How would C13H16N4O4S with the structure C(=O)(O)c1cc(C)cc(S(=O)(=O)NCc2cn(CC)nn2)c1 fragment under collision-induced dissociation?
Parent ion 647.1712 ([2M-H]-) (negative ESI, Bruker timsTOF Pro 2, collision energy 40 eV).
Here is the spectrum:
155.0175 7 C7H7O2S-
170.0280 15 C7H8NO2S-
251.0607 4 C10H11N4O2S-
323.0819 100 C13H15N4O4S-
